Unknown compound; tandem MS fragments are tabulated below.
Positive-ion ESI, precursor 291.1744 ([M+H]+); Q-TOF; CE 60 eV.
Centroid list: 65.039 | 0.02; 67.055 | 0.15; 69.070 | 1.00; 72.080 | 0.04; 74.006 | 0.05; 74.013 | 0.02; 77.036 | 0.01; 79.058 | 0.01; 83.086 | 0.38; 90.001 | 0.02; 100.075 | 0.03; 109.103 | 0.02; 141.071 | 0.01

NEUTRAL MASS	290.1664
PRECURSOR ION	C13H27N2O3S+
FRAGMENTS	83.086 C6H11+; 74.006 C2H4NS+; 72.080 C4H10N+; 69.070 C5H9+; 67.055 C5H7+
FORMULA	C13H26N2O3S
RDBE	2
GROUPS	amide, sulfonamide
SMILES	CCNC(=O)C(C)NS(=O)(=O)CCC1CCCCC1
